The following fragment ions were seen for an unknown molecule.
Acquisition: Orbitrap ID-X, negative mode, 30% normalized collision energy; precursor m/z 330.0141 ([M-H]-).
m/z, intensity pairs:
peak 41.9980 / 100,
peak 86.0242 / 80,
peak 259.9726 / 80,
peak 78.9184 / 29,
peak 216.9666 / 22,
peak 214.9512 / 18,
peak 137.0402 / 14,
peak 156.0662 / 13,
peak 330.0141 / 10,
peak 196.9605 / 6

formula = C13H15BrFNO3
smiles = CC(O)(C(=O)NC1CC(O)C1)c1ccc(F)c(Br)c1
